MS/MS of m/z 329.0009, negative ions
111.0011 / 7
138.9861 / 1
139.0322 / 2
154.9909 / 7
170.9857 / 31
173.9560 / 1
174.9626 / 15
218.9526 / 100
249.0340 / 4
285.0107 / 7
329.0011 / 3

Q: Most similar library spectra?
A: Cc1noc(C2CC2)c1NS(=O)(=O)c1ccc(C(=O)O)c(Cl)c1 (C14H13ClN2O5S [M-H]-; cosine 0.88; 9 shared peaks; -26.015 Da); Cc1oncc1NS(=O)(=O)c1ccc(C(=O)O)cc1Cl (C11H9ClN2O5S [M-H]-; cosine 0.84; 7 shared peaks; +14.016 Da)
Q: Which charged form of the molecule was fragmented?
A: [M-H]-
Q: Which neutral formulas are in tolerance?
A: C12H11ClN2O5S (+1.4 ppm), C9H10Cl2F2N4O3 (-4.9 ppm), C10H14Cl2FN2O3P (-6.5 ppm); 113 CHNOPSFCl formulas within 10 ppm
Q: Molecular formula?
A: C12H11ClN2O5S
Q: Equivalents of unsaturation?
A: 8
Q: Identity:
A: 2-chloro-4-[(5-ethyl-1,2-oxazol-4-yl)sulfamoyl]benzoic acid
Q: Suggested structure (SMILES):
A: CCc1oncc1NS(=O)(=O)c1ccc(C(=O)O)c(Cl)c1
Q: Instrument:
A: Bruker timsTOF Pro 2
Q: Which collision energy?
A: 20 eV
Q: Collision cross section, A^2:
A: 166.6
